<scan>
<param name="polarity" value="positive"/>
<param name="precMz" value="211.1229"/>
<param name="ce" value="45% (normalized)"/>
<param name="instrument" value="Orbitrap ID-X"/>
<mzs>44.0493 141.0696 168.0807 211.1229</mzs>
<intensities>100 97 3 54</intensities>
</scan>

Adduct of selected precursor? [M+H]+. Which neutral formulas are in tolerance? C14H14N2 (-0.4 ppm), C6H18N4O2S (+2.7 ppm). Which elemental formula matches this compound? C14H14N2. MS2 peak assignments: 141.0696 C11H9+; 44.0493 C2H6N+. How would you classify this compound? Benzenoids / Naphthalenes. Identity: naphazoline. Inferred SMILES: c1ccc2c(CC3=NCCN3)cccc2c1.
